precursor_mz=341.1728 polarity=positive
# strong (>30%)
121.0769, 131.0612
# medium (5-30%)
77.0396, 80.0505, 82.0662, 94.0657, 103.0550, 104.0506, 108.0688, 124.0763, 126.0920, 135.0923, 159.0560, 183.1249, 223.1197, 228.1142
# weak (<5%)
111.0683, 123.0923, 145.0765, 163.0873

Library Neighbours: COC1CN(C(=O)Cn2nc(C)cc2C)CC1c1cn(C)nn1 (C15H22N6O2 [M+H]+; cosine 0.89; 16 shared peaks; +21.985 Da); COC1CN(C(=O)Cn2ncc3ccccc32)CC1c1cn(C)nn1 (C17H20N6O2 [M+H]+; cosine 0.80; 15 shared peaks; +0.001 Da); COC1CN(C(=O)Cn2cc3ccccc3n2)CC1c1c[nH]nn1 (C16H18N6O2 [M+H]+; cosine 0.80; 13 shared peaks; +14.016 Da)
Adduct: [M+H]+
Formula: C17H20N6O2
Fragments: 223.1197 C10H15N4O2+; 159.0560 C9H7N2O+; 131.0612 C8H7N2+; 121.0769 C7H9N2+; 94.0657 C6H8N+
Smiles: COC1CN(C(=O)Cn2cc3ccccc3n2)CC1c1cn(C)nn1
Instrument: Bruker timsTOF Pro 2
Collision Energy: 40 eV
Ccs: 176.5
